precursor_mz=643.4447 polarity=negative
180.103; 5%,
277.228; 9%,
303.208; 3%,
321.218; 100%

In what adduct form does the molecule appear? [2M-H]-. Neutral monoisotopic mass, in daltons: 322.2256. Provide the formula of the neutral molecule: C18H30N2O3. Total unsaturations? 5. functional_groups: carboxylic acid, amide, tertiary amine, pyrrolidine. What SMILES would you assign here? O=C(CN1C(C(=O)O)CC2CCCCC21)NC1CCCCCC1. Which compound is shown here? 1-[(cycloheptylcarbamoyl)methyl]-octahydro-1H-indole-2-carboxylic acid. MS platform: Bruker timsTOF Pro 2. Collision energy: 60 eV. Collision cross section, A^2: 254.2.
